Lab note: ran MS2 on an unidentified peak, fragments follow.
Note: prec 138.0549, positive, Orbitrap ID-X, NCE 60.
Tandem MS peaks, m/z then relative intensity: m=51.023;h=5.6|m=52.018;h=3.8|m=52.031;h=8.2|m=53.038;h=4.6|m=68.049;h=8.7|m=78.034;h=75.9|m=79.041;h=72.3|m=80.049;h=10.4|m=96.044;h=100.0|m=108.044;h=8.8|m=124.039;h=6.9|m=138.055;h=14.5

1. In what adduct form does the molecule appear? [M+H]+
2. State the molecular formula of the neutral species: C7H7NO2
3. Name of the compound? Methyl nicotinate
4. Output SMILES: COC(=O)c1cccnc1
